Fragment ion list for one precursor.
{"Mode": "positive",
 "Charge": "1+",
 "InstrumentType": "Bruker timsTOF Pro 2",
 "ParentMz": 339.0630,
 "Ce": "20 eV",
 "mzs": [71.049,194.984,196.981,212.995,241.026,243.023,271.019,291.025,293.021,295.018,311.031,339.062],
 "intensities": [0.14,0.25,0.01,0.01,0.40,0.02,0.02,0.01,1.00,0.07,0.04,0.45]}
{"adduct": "[M+H]+", "formula": "C12H13F3N2O4S", "smiles": "CCOC(=O)c1nc(NC(=O)C2CCCO2)sc1C(F)(F)F"}
